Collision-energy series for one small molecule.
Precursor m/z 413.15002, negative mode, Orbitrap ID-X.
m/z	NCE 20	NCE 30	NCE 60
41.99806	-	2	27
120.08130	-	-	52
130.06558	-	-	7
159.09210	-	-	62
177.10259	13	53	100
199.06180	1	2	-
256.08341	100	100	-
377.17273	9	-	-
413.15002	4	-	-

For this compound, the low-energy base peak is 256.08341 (C12H10N5O2-) and the high-energy base peak is 177.10259 (C10H13N2O-).
Question: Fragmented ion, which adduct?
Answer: [M+Cl]-
Question: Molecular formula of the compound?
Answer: C20H22N6O2
Question: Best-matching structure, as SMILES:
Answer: c1(CNC(=O)NCC(=O)Nc2c(C)cccc2C)ccnc(-n2ccnc2)c1
